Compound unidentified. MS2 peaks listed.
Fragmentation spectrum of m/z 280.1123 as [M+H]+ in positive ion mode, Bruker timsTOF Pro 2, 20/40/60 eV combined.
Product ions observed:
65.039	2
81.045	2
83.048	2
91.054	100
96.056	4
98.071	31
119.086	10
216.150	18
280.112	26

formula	C13H17N3O2S
smiles	CC(CS(=O)(=O)Nc1ccnn1C)c1ccccc1
